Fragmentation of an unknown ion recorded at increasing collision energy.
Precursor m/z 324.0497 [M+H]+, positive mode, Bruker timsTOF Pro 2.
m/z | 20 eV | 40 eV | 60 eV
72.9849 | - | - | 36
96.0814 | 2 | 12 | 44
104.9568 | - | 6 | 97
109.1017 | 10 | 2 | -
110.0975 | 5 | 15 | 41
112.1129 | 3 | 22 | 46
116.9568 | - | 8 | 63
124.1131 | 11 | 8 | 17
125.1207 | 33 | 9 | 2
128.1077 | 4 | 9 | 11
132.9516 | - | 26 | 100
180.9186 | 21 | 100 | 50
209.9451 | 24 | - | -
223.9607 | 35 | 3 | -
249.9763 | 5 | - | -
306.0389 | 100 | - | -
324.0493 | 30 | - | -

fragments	306.0389 C12H17ClNO2S2+, 223.9607 C6H7ClNO2S2+, 209.9451 C5H5ClNO2S2+, 180.9186 C4H2ClO2S2+, 128.1077 C7H14NO+, 125.1207 C8H15N+, 124.1131 C8H14N+, 116.9568 C4H2ClS+
formula	C12H18ClNO3S2
smiles	O=S(=O)(c1sccc1Cl)N1CCCC(CCO)CC1
